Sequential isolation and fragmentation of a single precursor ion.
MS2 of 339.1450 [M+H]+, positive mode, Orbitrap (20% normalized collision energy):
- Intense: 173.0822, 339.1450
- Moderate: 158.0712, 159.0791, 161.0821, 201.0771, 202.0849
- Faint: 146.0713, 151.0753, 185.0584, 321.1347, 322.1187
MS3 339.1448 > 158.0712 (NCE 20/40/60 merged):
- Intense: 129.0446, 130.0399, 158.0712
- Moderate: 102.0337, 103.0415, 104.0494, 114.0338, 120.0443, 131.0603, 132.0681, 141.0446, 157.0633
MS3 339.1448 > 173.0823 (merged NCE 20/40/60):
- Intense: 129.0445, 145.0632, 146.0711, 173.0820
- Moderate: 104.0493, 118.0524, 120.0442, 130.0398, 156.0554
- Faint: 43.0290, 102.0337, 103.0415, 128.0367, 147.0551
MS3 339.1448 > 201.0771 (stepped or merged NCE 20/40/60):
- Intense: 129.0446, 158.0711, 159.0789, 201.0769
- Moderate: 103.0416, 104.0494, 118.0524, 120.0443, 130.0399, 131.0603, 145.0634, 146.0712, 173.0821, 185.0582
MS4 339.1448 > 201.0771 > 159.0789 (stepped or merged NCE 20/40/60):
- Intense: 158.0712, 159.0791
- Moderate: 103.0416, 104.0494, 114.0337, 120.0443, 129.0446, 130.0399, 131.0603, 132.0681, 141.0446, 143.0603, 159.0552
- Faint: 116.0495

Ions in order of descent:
C18H19N4O3+ -(C9H11NO3)-> C9H8N3+
C18H19N4O3+ -(C9H10O3)-> C9H9N4+
C18H19N4O3+ -(C8H10O2)-> C10H9N4O+ -(CNO)-> C9H9N3+
Question: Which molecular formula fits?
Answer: C18H18N4O3
Question: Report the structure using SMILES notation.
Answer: CCOc1ccccc1OCC(=O)NN=C1N=C(N)c2ccccc21
